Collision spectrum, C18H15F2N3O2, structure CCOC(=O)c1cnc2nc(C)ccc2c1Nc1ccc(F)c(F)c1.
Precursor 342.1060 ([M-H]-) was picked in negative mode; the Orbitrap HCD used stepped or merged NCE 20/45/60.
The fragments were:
189.1025 3
230.0714 2
250.0780 7
267.0607 3
268.0685 71
270.0844 76
296.0638 18
342.1059 100
